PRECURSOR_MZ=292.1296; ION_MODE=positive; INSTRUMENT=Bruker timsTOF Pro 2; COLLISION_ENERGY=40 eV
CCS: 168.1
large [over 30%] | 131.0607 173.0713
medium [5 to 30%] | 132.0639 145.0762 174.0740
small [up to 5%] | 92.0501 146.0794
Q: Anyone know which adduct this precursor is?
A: [M+H]+
Q: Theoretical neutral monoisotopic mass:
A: 291.1219
Q: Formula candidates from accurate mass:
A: C14H17N3O4 (+1.4 ppm), C10H21F3NO3P (+4.2 ppm), C14H17F4NO (-7.9 ppm); 24 CHNOPSFCl formulas within 10 ppm
Q: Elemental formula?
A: C14H17N3O4
Q: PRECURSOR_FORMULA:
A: C14H18N3O4+
Q: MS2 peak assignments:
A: 173.0713 C10H9N2O+; 145.0762 C9H9N2+; 131.0607 C8H7N2+
Q: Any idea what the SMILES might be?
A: O=C(CCc1nc2ccccc2[nH]1)NCC(C)(O)C(=O)O
Q: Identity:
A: 3-[3-(1H-1,3-benzodiazol-2-yl)propanamido]-2-hydroxy-2-methylpropanoic acid
